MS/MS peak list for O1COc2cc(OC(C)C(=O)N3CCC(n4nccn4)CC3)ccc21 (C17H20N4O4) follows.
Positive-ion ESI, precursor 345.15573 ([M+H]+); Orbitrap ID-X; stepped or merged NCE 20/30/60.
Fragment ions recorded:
68.04933(25), 82.06507(70), 83.07285(100), 84.08075(29), 135.04411(22), 139.09937(25), 153.11356(79), 165.05485(49), 179.12945(12), 207.12425(21), 208.13214(37), 345.15581(33)
